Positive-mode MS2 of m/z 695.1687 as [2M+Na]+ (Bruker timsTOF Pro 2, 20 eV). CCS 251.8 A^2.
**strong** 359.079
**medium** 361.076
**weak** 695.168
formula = C14H16N4O4S
